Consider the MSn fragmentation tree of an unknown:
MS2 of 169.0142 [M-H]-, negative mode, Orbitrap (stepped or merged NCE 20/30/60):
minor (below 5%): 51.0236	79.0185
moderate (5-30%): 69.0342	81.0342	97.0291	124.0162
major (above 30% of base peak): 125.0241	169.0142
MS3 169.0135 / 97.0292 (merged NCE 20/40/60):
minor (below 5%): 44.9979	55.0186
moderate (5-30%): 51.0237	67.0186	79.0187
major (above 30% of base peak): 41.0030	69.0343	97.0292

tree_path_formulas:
C7H5O5-, minus C2O3 gives C5H5O2-
1. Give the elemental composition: C7H6O5
2. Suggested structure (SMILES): O=C(O)c1cc(O)c(O)c(O)c1
3. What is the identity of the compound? Gallic acid
4. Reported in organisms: Vitis vinifera, Camellia sinensis, Terminalia chebula, among others
